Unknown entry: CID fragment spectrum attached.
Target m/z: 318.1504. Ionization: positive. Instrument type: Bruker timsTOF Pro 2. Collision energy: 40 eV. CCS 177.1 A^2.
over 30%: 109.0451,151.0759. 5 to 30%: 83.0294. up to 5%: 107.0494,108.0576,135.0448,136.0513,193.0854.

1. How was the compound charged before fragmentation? [M+H]+
2. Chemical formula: C18H20FNO3
3. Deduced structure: COc1ccc(CCC(=O)NCc2ccc(F)cc2)cc1OC
